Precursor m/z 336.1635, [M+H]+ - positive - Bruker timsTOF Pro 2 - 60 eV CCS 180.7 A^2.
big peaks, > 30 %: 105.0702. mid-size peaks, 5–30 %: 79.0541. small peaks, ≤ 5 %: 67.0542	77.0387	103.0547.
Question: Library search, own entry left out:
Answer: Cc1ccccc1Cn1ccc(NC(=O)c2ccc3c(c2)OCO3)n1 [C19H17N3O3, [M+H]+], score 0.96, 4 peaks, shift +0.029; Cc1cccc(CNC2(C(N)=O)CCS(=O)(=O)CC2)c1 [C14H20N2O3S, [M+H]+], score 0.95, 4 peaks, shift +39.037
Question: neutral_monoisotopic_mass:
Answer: 335.1555
Question: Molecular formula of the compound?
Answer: C18H25NO3S
Question: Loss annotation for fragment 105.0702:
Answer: C10H17NO3S
Question: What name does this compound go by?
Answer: N-[(1,1-dioxo-1lambda6-thiolan-3-yl)methyl]-1-(3-methylphenyl)cyclopentane-1-carboxamide
Question: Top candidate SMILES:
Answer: Cc1cccc(C2(C(=O)NCC3CCS(=O)(=O)C3)CCCC2)c1
